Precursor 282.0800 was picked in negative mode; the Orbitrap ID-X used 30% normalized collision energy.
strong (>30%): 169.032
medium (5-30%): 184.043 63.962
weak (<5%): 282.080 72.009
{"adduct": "[M-H]-", "formula": "C13H17NO4S", "smiles": "S(=O)(=O)(NC(CC=C)C(=O)O)c1ccccc1CC"}
